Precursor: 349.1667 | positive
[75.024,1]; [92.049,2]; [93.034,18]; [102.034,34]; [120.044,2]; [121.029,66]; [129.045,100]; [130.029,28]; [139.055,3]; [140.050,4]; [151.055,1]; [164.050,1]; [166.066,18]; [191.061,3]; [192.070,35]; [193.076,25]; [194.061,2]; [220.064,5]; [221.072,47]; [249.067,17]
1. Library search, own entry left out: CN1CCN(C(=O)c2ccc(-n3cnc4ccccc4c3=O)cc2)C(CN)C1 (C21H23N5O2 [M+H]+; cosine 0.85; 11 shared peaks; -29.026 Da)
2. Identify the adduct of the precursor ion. [M+H]+
3. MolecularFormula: C20H20N4O2
4. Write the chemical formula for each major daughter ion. 221.072 C14H9N2O+, 192.070 C13H8N2+, 129.045 C8H5N2+
5. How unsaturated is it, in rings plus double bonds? 13
6. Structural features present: amide, secondary amine, benzene ring, pyrrolidine, pyrimidine
7. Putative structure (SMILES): CNC1CCN(C(=O)c2ccc(-n3cnc4ccccc4c3=O)cc2)C1
8. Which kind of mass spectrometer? Bruker timsTOF Pro 2
9. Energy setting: 60 eV
10. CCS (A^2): 195.4
